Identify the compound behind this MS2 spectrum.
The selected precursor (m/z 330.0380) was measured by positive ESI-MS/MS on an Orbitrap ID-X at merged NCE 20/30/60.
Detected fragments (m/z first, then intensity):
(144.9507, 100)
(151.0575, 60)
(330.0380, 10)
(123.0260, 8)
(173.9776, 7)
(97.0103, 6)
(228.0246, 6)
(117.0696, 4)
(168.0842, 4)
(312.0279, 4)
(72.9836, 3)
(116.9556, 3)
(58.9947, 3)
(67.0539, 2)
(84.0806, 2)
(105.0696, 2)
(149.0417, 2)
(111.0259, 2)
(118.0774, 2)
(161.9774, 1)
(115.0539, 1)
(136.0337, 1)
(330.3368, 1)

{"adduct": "[M+H]+", "formula": "C14H16ClNO2S2", "rdbe": "7", "smiles": "O=C(NCCC(CCO)c1cccs1)c1ccc(Cl)s1"}
